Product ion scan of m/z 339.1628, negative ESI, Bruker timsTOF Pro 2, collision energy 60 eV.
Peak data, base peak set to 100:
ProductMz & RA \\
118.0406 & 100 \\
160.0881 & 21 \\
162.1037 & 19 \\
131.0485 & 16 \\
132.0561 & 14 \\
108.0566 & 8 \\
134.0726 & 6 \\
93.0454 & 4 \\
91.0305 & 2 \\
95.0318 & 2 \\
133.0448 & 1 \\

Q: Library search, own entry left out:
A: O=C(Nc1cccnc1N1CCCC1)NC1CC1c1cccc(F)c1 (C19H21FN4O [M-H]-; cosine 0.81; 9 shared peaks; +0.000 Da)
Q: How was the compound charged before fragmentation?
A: [M-H]-
Q: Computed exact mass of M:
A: 340.1699
Q: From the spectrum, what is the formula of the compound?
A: C19H21FN4O
Q: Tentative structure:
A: c12cc(F)ccc1C(NC(=O)Nc1cccnc1N1CCCC1)CC2
